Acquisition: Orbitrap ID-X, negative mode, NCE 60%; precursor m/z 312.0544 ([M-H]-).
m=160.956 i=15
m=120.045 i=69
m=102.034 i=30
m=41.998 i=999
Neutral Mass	313.0618
Candidate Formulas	C16H12ClN3O2 (-0.4 ppm), C13H15NO6S (-1.1 ppm), C8H14Cl2FN7O (-1.3 ppm), C14H8FN5O3 (+1.8 ppm), C11H9F2N5O4 (-1.9 ppm); 28 CHNOPSFCl formulas within 5 ppm
Formula	C16H12ClN3O2
Smiles	O=C(NCc1nc(-c2ccc(Cl)cc2)no1)c1ccccc1
Name	N-{[3-(4-chlorophenyl)-1,2,4-oxadiazol-5-yl]methyl}benzamide
